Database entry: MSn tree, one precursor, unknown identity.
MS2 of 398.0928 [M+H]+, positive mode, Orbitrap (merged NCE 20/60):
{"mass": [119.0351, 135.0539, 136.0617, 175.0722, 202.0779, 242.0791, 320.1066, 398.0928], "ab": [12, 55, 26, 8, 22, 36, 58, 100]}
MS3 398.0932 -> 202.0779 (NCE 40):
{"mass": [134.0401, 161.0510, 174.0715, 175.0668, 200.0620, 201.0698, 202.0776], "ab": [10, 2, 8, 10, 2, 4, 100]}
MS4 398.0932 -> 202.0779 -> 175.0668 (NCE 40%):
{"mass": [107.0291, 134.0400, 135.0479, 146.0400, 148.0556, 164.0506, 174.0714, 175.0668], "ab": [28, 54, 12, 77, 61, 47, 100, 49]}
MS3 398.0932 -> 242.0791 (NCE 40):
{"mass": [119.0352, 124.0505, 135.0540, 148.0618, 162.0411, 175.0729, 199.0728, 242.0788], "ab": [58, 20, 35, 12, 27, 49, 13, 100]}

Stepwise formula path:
C18H14ClFN7O+ -(C7H5ClN4O)-> C11H9FN3+ -(CHN)-> C10H8FN2+
C18H14ClFN7O+ -(C8H6ClF)-> C10H8N7O+
1. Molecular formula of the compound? C18H13ClFN7O
2. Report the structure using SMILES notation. n1c(C)c2c(n1-c1ncnc3nc[nH]c13)NC(=O)CC2c1ccc(F)cc1Cl
3. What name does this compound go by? TM-N1324
